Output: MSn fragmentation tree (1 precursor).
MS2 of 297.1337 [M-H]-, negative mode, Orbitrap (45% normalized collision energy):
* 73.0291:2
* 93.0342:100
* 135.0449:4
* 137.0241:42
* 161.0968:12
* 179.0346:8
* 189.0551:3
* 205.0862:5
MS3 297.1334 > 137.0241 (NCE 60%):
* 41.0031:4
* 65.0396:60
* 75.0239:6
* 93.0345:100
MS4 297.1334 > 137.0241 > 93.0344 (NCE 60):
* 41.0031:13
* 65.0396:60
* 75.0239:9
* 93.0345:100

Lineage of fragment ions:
C15H21O6- -(C8H16O3)-> C7H5O3- -(CO2)-> C6H5O-
1. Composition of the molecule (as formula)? C15H22O6
2. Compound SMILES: OC(C)(CCCC(C)(O)CO)c1ccc(C(=O)O)cc1O
3. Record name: 3-hydroxy-4-(2,6,7-trihydroxy-6-methylheptan-2-yl)benzoic acid
